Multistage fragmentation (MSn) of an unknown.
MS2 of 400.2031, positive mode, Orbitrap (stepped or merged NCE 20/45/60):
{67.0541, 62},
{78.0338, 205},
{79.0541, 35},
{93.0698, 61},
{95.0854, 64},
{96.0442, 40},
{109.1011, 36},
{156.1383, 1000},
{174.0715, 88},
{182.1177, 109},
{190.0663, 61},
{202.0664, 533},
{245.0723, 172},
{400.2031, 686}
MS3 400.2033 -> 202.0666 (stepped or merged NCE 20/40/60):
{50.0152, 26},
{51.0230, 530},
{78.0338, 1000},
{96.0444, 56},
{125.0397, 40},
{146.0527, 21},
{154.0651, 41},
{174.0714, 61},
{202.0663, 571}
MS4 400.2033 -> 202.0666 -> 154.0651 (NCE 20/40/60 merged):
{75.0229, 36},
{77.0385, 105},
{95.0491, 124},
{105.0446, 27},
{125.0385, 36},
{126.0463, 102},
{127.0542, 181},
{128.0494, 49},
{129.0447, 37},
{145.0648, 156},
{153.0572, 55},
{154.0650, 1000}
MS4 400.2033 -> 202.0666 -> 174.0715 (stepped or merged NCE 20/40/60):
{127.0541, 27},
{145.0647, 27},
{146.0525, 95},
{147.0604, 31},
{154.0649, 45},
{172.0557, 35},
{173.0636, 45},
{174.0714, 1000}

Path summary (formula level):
C22H27FN3O3+ -(C10H18N2O2)-> C12H9FNO+ -(CHFO)-> C11H8N+
C22H27FN3O3+ -(C10H18N2O2)-> C12H9FNO+ -(CO)-> C11H9FN+
1. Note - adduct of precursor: [M+H]+
2. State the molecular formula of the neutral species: C22H26FN3O3
3. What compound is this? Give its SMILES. O=C(NCc1ccc(Oc2cccnc2)c(F)c1)N1CCC(C2CCOCC2)C1
